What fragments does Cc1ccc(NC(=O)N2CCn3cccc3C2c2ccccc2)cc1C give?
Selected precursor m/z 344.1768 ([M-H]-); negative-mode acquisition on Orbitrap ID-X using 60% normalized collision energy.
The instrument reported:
DOMINANT (over 30%): 120.082 [C8H10N-]
INTERMEDIATE (5 to 30%): 119.061 [C7H7N2-], 92.050 [C6H6N-], 66.035 [C4H4N-]
